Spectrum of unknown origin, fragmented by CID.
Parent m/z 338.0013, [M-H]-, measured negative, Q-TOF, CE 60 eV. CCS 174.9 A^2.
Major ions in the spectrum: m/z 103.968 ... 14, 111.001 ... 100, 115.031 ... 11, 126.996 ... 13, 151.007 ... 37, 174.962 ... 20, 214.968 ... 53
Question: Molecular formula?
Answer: C13H10ClN3O4S
Question: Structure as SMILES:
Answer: Cc1occc1-c1nnc(NS(=O)(=O)c2ccc(Cl)cc2)o1
